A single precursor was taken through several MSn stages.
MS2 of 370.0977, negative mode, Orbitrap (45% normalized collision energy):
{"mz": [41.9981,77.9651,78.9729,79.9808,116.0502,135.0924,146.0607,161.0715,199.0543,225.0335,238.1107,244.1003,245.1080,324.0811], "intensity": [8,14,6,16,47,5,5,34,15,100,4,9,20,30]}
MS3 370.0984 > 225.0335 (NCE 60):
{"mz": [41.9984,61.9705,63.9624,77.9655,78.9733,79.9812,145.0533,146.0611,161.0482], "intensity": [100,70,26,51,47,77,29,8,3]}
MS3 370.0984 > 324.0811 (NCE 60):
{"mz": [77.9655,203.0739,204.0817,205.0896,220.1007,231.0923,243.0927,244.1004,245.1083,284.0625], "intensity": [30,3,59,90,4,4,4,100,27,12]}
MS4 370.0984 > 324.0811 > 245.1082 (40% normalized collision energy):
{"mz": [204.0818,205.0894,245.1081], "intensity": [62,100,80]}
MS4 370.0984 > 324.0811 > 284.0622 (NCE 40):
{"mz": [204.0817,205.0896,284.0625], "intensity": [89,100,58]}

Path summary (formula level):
C17H16N5O3S- -(C8H7N3)-> C9H9N2O3S-
C17H16N5O3S- -(H2N2O)-> C17H14N3O2S- -(C2H2N)-> C15H12N2O2S-
ADDUCT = [M-H]-
FORMULA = C17H17N5O3S
SMILES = Cc1cc(S(N)(=O)=O)cc(NC(=O)c2cccc(-n3ccnn3)c2)c1C
